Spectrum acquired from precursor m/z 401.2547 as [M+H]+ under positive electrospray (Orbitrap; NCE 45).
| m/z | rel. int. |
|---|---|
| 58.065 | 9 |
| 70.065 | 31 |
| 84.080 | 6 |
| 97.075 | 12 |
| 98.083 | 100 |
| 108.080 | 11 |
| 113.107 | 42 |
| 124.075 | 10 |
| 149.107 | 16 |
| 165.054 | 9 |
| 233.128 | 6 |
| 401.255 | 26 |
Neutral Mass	400.2474
Precursor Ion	C22H33N4O3+
Fragments	113.107 C6H13N2+; 98.083 C5H10N2+; 70.065 C4H8N+
Diagnostic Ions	84.080 = tetrahydropyridinium (piperidine type)
Formula	C22H32N4O3
Rdbe	9
Groups	amide, tertiary amine, piperidine, piperazine, alkyne
Smiles	CN1CCN(CC#CCOC2CCN(C(=O)c3noc4c3CCCC4)CC2)CC1
